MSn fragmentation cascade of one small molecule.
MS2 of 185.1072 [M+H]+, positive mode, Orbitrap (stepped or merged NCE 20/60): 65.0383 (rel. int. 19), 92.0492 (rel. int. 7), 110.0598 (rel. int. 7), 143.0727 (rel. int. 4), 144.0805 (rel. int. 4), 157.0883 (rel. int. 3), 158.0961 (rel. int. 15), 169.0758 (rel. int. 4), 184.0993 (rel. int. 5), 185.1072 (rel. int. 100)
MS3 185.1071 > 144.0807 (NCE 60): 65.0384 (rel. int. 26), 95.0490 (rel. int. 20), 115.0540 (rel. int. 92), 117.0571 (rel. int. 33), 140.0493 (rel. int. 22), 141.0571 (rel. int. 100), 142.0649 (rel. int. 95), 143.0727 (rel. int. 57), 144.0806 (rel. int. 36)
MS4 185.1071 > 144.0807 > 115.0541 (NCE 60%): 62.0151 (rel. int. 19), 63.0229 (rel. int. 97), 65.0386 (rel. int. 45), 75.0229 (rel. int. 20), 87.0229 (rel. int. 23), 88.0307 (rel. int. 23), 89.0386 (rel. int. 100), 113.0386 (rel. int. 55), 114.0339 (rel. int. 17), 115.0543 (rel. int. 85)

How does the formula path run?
C12H13N2+ -(C2H3N)-> C10H10N+ -(CH3N)-> C9H7+
Q: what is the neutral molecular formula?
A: C12H12N2
Q: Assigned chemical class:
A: Bipyridines and oligopyridines
Q: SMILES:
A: c1(-c2ccc(C)cn2)ccc(C)cn1
Q: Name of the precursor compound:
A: 5,5'-Dimethyl-2,2'-bipyridine
